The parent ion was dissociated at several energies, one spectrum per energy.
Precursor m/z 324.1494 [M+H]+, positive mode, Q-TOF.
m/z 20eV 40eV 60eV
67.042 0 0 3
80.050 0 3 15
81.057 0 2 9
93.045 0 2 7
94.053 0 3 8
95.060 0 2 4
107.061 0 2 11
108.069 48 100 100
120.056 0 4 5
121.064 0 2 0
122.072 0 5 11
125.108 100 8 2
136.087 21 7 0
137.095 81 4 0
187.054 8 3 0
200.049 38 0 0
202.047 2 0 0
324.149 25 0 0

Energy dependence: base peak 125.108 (C7H13N2+) at low CE -> 108.069 (C6H8N2+) at high CE.
Fragments: 200.049 C7H10N3O2S+, 136.087 C7H10N3+, 125.108 C7H13N2+, 122.072 C6H8N3+, 108.069 C6H8N2+, 107.061 C6H7N2+, 80.050 C5H6N+
Formula: C14H21N5O2S
Smiles: CCn1nc(C)c(S(=O)(=O)Nc2cccnc2N(C)C)c1C
Name: N-[2-(dimethylamino)pyridin-3-yl]-1-ethyl-3,5-dimethyl-1H-pyrazole-4-sulfonamide
